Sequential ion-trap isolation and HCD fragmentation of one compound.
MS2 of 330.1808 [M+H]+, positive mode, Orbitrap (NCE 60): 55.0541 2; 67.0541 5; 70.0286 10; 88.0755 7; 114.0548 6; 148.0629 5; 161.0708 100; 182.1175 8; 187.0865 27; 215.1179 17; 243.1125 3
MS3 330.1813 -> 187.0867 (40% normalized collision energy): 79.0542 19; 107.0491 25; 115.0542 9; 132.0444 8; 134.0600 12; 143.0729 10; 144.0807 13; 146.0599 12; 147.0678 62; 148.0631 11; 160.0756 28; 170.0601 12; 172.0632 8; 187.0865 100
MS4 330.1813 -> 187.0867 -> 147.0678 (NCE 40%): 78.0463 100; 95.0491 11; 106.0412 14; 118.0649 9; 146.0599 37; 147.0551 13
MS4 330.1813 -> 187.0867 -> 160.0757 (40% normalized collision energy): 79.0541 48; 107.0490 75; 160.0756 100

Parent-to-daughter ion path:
C18H24N3O3+ -(C7H13NO2)-> C11H11N2O+ -(C2H2N)-> C9H9NO+
C18H24N3O3+ -(C7H13NO2)-> C11H11N2O+ -(CHN)-> C10H10NO+
Formula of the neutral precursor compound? C18H23N3O3. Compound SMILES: Cc1ccc2oc(N3CCC(C(=O)N4CCOCC4)CC3)nc2c1.
